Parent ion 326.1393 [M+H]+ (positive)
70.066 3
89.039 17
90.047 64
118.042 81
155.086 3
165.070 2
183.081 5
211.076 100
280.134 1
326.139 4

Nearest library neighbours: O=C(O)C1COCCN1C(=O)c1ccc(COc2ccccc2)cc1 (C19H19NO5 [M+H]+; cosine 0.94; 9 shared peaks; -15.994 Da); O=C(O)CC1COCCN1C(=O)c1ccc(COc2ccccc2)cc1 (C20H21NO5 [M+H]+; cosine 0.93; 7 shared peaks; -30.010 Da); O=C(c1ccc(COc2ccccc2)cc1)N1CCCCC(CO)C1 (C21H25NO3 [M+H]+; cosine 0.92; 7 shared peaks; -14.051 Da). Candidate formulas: C11H21ClFN5O3 (+1.0 ppm), C19H19NO4 (+1.9 ppm), C11H23N3O6S (+3.9 ppm), C10H18F3N7S (+7.3 ppm); 44 CHNOPSFCl formulas within 10 ppm. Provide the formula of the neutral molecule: C19H19NO4. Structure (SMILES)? O=C(O)C1CCCN1C(=O)c1ccc(COc2ccccc2)cc1. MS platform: Bruker timsTOF Pro 2. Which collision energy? 20/40/60 eV combined. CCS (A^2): 184.6.
